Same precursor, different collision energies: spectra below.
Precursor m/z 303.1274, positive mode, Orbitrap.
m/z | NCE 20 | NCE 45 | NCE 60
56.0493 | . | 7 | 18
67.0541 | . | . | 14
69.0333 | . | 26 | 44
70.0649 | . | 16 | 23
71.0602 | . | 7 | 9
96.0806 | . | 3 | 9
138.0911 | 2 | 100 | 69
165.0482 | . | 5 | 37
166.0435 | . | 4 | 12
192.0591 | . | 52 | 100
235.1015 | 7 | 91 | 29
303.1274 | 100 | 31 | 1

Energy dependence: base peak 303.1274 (C15H19N4OS+) at low CE -> 192.0591 (C9H10N3S+) at high CE.
Adduct: [M+H]+
Fragments: 235.1015 C11H15N4S+; 192.0591 C9H10N3S+; 166.0435 C7H8N3S+; 138.0911 C8H12NO+; 70.0649 C4H8N+; 69.0333 C4H5O+; 56.0493 C3H6N+
Formula: C15H18N4OS
Smiles: c1nc(N2CCN(C(=O)C3CC3)CC2)c2scc(C)c2n1
